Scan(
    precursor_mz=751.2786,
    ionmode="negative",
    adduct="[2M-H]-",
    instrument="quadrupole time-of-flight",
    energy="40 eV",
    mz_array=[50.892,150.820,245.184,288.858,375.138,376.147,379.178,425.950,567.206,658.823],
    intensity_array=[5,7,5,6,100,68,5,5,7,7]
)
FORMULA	C22H20N2O4
